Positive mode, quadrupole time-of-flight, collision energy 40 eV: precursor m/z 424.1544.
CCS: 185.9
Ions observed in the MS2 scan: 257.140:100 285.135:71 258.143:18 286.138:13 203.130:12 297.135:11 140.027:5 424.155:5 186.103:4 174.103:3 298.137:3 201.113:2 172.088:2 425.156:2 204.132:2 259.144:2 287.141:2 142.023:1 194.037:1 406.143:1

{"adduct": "[M+H]+", "formula": "C22H22ClN5O2", "smiles": "O=C(C1CC(=O)N(c2cccc(Cl)c2)C1)N1CCCC(c2nnc3ccccn23)C1"}
